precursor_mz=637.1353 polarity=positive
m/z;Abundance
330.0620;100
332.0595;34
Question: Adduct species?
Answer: [2M+Na]+
Question: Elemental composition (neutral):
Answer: C14H14ClN3O3
Question: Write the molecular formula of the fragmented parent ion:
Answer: C28H28Cl2N6NaO6+
Question: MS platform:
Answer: Bruker timsTOF Pro 2
Question: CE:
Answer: 20 eV
Question: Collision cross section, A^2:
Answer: 230.9
